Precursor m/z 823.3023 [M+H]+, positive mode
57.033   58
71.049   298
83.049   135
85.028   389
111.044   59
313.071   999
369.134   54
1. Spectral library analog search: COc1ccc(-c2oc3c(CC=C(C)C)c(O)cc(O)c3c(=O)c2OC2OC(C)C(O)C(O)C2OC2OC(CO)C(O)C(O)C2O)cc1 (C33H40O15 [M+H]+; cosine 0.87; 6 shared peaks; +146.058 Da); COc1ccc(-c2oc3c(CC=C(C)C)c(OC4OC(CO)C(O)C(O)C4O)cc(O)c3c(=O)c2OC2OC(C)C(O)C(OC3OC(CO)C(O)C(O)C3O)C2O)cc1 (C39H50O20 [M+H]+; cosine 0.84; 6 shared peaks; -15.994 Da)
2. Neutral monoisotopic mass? 822.2946
3. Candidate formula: C39H50O19
4. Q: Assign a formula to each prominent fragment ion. 85.028 C4H5O2+; 83.049 C5H7O+; 71.049 C4H7O+
5. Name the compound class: Phenylpropanoids and polyketides > Flavonoids > Flavonoid glycosides
6. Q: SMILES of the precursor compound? C(Cc1c(OC2OC(CO)C(O)C(O)C2O)cc(O)c2c(=O)c(OC3OC(C)C(O)C(O)C3OC3OC(C)C(O)C(O)C3O)c(-c3ccc(OC)cc3)oc12)=C(C)C
7. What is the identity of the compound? Epimedin C
8. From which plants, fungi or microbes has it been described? Epimedium diphyllum, Epimedium brevicornu, Epimedium wushanense, among others
9. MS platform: Orbitrap ID-X
10. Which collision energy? NCE 60%
